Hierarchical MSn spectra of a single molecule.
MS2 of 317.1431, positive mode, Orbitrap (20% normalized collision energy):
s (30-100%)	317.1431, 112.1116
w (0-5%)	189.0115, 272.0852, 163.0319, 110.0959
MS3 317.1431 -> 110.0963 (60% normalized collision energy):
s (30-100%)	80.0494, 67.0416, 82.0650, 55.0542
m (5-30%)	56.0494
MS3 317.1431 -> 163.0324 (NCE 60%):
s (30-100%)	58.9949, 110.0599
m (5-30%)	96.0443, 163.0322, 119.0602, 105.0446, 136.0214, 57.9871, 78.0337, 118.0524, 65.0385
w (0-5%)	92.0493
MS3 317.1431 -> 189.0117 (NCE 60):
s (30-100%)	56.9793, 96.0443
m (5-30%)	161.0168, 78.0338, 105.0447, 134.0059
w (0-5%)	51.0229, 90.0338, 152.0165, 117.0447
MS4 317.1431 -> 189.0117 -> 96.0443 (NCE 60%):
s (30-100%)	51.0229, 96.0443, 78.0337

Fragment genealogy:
C16H21N4OS+ -(C9H9N3OS)-> C7H12N+
C16H21N4OS+ -(C8H14N2O)-> C8H7N2S+
C16H21N4OS+ -(C7H16N2)-> C9H5N2OS+
Adduct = [M+H]+
Formula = C16H20N4OS
Smiles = CCN1CCC(NC(=O)c2cnc(-c3ccccn3)s2)CC1
